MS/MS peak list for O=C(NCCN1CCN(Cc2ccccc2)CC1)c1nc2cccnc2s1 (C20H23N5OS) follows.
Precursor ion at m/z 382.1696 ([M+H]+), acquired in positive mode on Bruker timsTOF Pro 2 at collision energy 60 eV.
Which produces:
+++, > 30 %	91.056 [C7H7+] 135.002 [C6H3N2S+] 162.013 [C7H4N3S+] 162.998 [C7H3N2OS+]
++, 5–30 %	84.069 [C4H8N2+] 99.093 [C5H11N2+] 103.030 137.017 [C6H5N2S+] 206.039 [C9H8N3OS+]
+, ≤ 5 %	83.061 [C4H7N2+] 125.072 [C6H9N2O+] 154.099 [C7H12N3O+]
Collision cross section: 199.1
